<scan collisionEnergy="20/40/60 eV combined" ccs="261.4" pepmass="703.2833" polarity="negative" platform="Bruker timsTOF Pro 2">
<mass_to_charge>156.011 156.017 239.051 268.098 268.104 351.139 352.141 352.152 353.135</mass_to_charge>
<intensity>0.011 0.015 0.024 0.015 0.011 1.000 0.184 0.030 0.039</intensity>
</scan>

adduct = [2M-H]-
formula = C17H24N2O4S
smiles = C=CCNC(=O)c1cccc(S(=O)(=O)NC2CCC(CO)CC2)c1
